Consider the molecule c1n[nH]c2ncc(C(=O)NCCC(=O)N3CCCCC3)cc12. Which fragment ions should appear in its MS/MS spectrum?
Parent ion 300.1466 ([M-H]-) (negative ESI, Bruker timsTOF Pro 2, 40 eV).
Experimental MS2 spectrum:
	300.1468 | 9.8 <C15H18N5O2->
	173.0470 | 8.7 <C8H5N4O->
	161.0470 | 100.0 <C7H5N4O->
	143.0368 | 15.9 <C7H3N4->
	118.0414 | 20.7 <C6H4N3->
